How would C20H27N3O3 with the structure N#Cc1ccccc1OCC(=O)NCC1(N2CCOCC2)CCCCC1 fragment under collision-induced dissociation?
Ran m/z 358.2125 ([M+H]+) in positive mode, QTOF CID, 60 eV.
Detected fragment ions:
(88.0759 : 100) = C4H10NO+|(95.0857 : 89) = C7H11+|(132.0448 : 88) = C8H6NO+|(120.0450 : 55) = C7H6NO+|(67.0545 : 31) = C5H7+|(104.0499 : 30) = C7H6N+|(102.0341 : 30) = C7H4N+|(77.0385 : 18) = C6H5+|(70.0655 : 18) = C4H8N+|(93.0704 : 15) = C7H9+|(105.0338 : 5) = C7H5O+|(130.0410 : 5)|(91.0546 : 5) = C7H7+|(65.0386 : 4) = C5H5+|(134.0602 : 3) = C8H8NO+|(92.0495 : 3) = C6H6N+
